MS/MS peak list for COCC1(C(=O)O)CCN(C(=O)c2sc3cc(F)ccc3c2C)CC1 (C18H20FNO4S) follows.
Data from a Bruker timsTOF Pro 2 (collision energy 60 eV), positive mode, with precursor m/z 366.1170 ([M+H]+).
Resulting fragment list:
<pre>
mz:68.9794, relInt:3
mz:101.0388, relInt:3
mz:121.0451, relInt:7
mz:133.0457, relInt:6
mz:145.0114, relInt:15
mz:165.0177, relInt:100, assignment:C8H5O4+
mz:167.0135, relInt:5
mz:193.0128, relInt:63, assignment:C10H6FOS+
mz:195.0097, relInt:4
</pre>
